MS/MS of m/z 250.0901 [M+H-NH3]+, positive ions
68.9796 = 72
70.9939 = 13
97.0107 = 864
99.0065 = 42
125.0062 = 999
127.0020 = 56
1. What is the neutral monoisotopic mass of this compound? 266.1089
2. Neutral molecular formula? C13H18N2O2S
3. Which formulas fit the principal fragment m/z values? 125.0062 C6H5OS+, 97.0107 C5H5S+
4. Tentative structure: c1scc(C(=O)N(C)C2(C(N)=O)CCCC2)c1C
5. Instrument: Bruker timsTOF Pro 2
6. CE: 60 eV
7. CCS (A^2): 152.3
